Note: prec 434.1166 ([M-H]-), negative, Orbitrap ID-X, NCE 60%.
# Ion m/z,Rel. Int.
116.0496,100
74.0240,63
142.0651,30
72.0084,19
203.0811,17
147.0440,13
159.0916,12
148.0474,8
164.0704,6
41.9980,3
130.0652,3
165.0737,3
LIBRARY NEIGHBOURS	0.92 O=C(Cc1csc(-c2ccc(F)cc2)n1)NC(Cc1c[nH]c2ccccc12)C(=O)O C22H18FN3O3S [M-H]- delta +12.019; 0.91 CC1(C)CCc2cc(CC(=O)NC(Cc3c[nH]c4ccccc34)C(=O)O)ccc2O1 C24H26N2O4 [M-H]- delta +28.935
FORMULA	C23H21N3O4S
FRAGMENTS	116.0496 C8H6N-, 74.0240 C2H4NO2-, 72.0084 C2H2NO2-
DIAGNOSTIC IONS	74.0240 = glycinate; 41.9980 = cyanate
SMILES	c1ccc2c(CC(NC(=O)Cc3csc(-c4ccc(OC)cc4)n3)C(=O)O)c[nH]c2c1
